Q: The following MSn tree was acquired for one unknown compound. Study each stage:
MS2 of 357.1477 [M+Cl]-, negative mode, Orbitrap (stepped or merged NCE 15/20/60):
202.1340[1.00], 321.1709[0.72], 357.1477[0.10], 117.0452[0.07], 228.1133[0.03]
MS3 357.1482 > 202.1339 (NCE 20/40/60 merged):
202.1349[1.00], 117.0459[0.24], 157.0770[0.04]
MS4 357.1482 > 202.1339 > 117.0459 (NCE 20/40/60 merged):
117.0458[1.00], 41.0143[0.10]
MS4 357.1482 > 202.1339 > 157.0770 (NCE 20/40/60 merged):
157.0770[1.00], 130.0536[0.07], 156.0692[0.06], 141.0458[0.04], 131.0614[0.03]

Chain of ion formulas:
C19H22ClN4O- -(C7H6ClNO)-> C12H16N3- -(C5H11N)-> C7H5N2-
C19H22ClN4O- -(C7H6ClNO)-> C12H16N3- -(C2H7N)-> C10H9N2-
- Deduce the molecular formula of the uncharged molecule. C19H22N4O
- Tentative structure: [nH]1c(C(NC(=O)Nc2ccccc2)C(C)CC)nc2ccccc12
